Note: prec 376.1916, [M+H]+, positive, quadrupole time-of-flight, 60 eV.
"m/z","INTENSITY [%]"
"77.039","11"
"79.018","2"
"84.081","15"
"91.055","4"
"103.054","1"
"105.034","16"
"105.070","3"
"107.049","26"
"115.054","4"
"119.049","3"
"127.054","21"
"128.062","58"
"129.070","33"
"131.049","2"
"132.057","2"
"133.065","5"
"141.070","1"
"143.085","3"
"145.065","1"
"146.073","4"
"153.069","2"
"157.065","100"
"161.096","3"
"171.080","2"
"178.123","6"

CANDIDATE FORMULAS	C12H28F2N5O4P (-1.0 ppm), C24H25NO3 (+2.3 ppm), C11H27F2N7O3S (-5.6 ppm); 62 CHNOPSFCl formulas within 10 ppm
FORMULA	C24H25NO3
FRAGMENTS	157.065 C11H9O+; 129.070 C10H9+; 128.062 C10H8+; 127.054 C10H7+; 107.049 C7H7O+
SMILES	C1CC(c2ccc(O)cc2)CCN1C(=O)CCc1ccc(-c2ccccc2)o1
NAME	1-[4-(4-hydroxyphenyl)piperidin-1-yl]-3-(5-phenylfuran-2-yl)propan-1-one
